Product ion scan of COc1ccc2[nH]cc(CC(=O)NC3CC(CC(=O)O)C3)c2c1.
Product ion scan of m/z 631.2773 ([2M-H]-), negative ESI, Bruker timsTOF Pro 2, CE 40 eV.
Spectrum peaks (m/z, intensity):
315.1364 (999)  128.0714 (106)  186.0558 (90)  283.1071 (28)
Ion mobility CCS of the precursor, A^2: 241.4
